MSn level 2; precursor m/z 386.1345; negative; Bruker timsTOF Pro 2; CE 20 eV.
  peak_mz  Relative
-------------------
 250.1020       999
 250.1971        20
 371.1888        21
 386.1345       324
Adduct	[M-H]-
Formula	C20H22FN3O2S
Fragments	250.1020 C12H16N3OS-
Smiles	O=C(Nc1nc(C2CC2)cs1)C1CCCN(C(=O)Cc2ccc(F)cc2)C1
